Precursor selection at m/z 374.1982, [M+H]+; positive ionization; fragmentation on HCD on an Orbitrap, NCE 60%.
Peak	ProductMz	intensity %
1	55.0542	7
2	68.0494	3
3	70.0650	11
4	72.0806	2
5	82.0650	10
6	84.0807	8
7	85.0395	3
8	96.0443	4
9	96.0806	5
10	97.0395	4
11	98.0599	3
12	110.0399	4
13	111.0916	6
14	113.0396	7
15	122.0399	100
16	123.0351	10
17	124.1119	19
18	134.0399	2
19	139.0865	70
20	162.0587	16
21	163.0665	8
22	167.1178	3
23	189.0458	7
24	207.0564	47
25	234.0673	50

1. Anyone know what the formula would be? C19H24FN5O2
2. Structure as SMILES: NC(=O)C1CC(C(=O)N2CCC(N3CCCC3)C2)=NN1c1ccc(F)cc1
